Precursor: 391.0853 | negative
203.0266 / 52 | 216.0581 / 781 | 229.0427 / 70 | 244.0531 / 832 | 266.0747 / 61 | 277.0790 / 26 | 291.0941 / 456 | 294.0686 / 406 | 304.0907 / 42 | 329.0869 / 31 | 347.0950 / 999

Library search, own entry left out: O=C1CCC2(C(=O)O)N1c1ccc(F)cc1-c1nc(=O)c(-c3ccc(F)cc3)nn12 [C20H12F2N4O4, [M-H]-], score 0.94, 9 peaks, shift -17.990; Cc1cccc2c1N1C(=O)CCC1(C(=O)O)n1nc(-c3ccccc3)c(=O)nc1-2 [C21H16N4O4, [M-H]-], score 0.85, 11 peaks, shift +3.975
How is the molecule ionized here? [M-H]-
Candidate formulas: C20H13FN4O4 (+1.3 ppm), C18H15F3N4OS (+1.8 ppm), C10H14F2N10O3S (-3.4 ppm), C11H19ClF2N4O7 (+3.9 ppm), C16H25Cl2F3OS (-7.5 ppm); 184 CHNOPSFCl formulas within 10 ppm
Suggest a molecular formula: C20H13FN4O4
Precursor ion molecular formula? C20H12FN4O4-
Structure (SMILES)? O=C1CCC2(C(=O)O)N1c1ccc(F)cc1-c1nc(=O)c(-c3ccccc3)nn12
Which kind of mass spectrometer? Bruker timsTOF Pro 2
Collision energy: 20 eV
CCS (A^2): 253.8
